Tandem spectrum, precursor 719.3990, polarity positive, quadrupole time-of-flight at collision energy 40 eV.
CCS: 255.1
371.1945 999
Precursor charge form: [2M+Na]+. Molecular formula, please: C19H28N2O4. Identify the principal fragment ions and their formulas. 371.1945 C19H28N2NaO4+. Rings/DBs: 7.
